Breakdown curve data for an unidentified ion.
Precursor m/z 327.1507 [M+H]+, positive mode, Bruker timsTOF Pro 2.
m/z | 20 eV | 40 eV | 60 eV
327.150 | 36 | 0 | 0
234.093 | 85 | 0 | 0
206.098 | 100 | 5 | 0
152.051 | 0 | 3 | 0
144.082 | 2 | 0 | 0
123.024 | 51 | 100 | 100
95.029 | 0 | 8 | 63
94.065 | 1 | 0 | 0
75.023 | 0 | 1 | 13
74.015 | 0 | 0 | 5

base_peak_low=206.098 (C12H13FNO+); base_peak_high=123.024 (C7H4FO+)
Formula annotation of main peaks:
234.093 C13H13FNO2+; 206.098 C12H13FNO+; 123.024 C7H4FO+; 95.029 C6H4F+; 75.023 C6H3+
Neutral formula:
C19H19FN2O2
Structure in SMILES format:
O=C(Nc1ccccc1)C1CCCN(C(=O)c2ccccc2F)C1
